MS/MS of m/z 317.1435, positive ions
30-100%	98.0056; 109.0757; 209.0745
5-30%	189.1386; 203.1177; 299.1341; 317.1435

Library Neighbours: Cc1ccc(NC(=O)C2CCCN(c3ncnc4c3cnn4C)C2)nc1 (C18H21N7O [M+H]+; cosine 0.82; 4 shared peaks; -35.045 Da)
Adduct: [M+H]+
Formula: C16H20N4OS
Fragments: 209.0745 C10H13N2OS+, 203.1177 C12H15N2O+, 189.1386 C12H17N2+, 109.0757 C6H9N2+, 98.0056 C4H4NS+
Smiles: Cc1cccc(NC(=O)C2CCCN(Cc3cscn3)C2)n1
Instrument: Orbitrap ID-X
Collision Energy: 30% (normalized)
